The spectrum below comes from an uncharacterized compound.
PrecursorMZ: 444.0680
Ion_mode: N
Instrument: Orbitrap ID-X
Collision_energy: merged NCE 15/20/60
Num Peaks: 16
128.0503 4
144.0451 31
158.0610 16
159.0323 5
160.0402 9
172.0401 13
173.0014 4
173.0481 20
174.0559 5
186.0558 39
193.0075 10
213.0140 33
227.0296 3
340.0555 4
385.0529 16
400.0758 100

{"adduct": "[M-H]-", "neutral_losses": "CO2 (carbon dioxide) to 400.0758", "formula": "C20H13F6NO4", "groups": "carboxylic acid, methoxy, nitrile, benzene ring, trifluoromethyl", "name": "PROTAC ERRalpha ligand 2", "smiles": "COc1cc(C=C(C#N)C(=O)O)ccc1OCc1ccc(C(F)(F)F)cc1C(F)(F)F"}
